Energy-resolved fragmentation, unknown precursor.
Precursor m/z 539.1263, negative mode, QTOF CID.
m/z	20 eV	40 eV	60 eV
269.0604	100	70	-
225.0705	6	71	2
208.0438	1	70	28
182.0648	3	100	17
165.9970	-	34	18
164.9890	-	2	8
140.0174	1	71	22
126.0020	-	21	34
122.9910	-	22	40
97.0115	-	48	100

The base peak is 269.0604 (C11H13N2O4S-) when the collision energy is low and 97.0115 (C5H5S-) when it is high.
Which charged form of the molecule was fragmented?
[2M-H]-
Major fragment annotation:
269.0604 C11H13N2O4S-; 225.0705 C10H13N2O2S-; 208.0438 C10H10NO2S-; 182.0648 C9H12NOS-; 165.9970 C7H4NO2S-; 140.0174 C6H6NOS-; 126.0020 C5H4NOS-; 122.9910 C6H3OS-
Predicted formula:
C11H14N2O4S
Any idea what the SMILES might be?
NC(=O)c1ccc(C(=O)N(CCC)CC(=O)O)s1
